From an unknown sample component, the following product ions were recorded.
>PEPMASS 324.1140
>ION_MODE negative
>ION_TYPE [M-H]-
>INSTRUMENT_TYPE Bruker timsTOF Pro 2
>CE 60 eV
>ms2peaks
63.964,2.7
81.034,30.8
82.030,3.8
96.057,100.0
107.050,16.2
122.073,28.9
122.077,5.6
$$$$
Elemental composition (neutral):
C13H19N5O3S
Suggested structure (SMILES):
CCc1nc2n(n1)CCCC2NS(=O)(=O)c1c(C)noc1C
Name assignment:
N-{2-ethyl-5H,6H,7H,8H-[1,2,4]triazolo[1,5-a]pyridin-8-yl}-3,5-dimethyl-1,2-oxazole-4-sulfonamide
